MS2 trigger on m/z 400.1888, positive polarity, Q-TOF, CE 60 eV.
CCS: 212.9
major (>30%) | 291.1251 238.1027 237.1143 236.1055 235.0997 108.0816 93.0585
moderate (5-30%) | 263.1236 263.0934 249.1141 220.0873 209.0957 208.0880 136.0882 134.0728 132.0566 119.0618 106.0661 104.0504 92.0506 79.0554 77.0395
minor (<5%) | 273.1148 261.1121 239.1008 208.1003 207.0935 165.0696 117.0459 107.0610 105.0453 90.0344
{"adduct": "[M+H]+", "neutral_mass": "399.1808", "formula": "C22H21N7O", "name": "1-methyl-N-[4-(3-phenyl-1H-1,2,4-triazol-5-yl)phenyl]-4,5,6,7-tetrahydro-1H-1,2,3-benzotriazole-6-carboxamide", "smiles": "c1ccc(-c2n[nH]c(-c3ccc(NC(=O)C4CCc5nnn(C)c5C4)cc3)n2)cc1"}
